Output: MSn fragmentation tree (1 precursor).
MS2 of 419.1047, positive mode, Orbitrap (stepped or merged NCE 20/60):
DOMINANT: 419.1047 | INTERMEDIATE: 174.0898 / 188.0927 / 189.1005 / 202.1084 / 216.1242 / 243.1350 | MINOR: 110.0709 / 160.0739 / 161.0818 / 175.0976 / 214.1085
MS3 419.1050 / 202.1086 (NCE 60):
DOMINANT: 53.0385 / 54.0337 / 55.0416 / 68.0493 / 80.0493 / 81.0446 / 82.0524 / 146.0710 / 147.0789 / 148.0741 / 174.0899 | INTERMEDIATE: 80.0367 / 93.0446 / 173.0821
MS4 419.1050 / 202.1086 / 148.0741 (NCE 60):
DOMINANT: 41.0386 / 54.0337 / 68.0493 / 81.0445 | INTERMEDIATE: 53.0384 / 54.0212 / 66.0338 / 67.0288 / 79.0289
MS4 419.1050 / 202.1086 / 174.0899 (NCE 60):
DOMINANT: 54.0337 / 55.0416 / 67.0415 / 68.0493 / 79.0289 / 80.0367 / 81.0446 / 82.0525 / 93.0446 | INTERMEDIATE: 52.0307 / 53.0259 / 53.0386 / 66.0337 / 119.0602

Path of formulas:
C18H20ClN6O2S+, minus C8H8ClNO2S gives C10H12N5+, minus C3H4N gives C7H8N4+
C18H20ClN6O2S+, minus C8H8ClNO2S gives C10H12N5+, minus CH2N gives C9H10N4+
Determine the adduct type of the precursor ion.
[M+H]+
What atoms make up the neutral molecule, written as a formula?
C18H19ClN6O2S
Structural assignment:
O=S(=O)(c1cccc(Cl)c1)N1CCN(c2cnn3c(C4CC4)nnc3c2)CC1
Name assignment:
1-(3-CHLOROBENZENESULFONYL)-4-{3-CYCLOPROPYL-[1,2,4]TRIAZOLO[4,3-B]PYRIDAZIN-7-YL}PIPERAZINE
